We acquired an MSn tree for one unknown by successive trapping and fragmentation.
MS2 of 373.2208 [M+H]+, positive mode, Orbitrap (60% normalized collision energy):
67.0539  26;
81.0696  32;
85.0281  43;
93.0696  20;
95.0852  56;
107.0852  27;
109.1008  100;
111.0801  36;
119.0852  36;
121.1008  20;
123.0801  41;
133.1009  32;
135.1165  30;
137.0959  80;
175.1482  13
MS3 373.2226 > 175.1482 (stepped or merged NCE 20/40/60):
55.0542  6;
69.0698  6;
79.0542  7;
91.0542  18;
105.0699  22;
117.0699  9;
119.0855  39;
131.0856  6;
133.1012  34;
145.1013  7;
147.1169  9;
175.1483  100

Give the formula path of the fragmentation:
C19H33O7+ -(C6H14O7)-> C13H19+
Formula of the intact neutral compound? C19H32O7
What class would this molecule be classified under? Fatty Acyls / Fatty acyl glycosides
Structure, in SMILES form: CC1=C(CCC(C)OC2OC(CO)C(O)C(O)C2O)C(C)(C)CCC1=O
Record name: Megastigm-5-en-4-one 9-glucoside
Found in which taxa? Lamium album
